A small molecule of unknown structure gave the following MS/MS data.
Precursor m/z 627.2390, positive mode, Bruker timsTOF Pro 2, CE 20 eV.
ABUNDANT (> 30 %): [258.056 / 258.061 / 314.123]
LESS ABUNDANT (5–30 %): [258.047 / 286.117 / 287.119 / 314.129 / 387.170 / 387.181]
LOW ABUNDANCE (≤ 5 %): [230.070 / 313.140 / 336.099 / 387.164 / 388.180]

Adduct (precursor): [2M+H]+
Best-fit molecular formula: C13H14F3N5O
Deduced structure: CC(C)(C)NC(=O)c1cn(-c2ccc(C(F)(F)F)cn2)nn1
